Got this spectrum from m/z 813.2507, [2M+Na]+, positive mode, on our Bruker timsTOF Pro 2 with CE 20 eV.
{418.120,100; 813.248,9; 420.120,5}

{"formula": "C21H21N3O3S"}
